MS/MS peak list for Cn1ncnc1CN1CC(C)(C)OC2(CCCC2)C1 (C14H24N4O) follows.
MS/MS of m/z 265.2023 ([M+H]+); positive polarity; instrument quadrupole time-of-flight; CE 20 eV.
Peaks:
265.204 38
247.193 7
193.145 15
182.155 100
167.130 31
164.144 3
110.097 3
84.082 3
84.056 6
